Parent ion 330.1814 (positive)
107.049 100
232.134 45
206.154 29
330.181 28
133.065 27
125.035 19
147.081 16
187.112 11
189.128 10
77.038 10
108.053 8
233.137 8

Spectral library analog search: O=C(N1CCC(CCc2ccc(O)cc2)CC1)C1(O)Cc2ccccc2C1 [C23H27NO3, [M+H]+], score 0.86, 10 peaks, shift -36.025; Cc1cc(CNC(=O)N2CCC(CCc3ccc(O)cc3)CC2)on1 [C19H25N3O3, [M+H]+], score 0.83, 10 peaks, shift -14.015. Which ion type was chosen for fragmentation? [M+H]+. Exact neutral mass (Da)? 329.1739. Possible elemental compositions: C18H23N3O3 (+0.6 ppm), C12H29Cl2N5O (-2.4 ppm), C12H24N7O2P (+3.7 ppm); 35 CHNOPSFCl formulas within 10 ppm. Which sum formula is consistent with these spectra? C18H23N3O3. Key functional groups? phenol, urea, benzene ring, piperidine. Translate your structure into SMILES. c1cc(O)ccc1CCC1CCN(C(=O)Nc2cc(C)no2)CC1. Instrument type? Bruker timsTOF Pro 2. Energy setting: stepped 20/40/60 eV. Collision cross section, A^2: 181.0.
